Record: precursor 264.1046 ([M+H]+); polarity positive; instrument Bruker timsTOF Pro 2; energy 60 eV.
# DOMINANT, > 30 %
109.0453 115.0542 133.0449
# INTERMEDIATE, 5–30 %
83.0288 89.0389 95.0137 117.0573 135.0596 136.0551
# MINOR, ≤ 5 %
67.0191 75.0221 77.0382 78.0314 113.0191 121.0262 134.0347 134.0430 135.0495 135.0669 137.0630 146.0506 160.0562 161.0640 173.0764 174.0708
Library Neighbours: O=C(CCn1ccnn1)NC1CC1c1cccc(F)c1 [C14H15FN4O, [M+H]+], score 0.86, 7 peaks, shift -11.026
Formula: C14H14FNO3
Diagnostic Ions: 109.0453 = fluorobenzyl
Smiles: O=C(O)C1(C(=O)NC2CC2c2cccc(F)c2)CC1
